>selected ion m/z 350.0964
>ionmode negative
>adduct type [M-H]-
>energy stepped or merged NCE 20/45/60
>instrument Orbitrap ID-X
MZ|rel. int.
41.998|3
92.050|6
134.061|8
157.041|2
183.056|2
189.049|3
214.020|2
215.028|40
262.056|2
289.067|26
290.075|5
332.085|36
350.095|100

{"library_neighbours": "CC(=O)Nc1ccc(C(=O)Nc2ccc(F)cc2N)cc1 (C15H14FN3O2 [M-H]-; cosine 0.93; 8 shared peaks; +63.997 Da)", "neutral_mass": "351.1041", "formula": "C19H17N3O2S", "fragments": "332.085 C19H14N3OS-, 290.075 C17H12N3S-, 215.028 C11H7N2OS-, 134.061 C8H8NO-, 92.050 C6H6N-", "diagnostic_ions": "41.998 = cyanate", "class": "Anilides", "smiles": "CC(=O)Nc1ccc(C(=O)Nc2cc(-c3cccs3)ccc2N)cc1"}
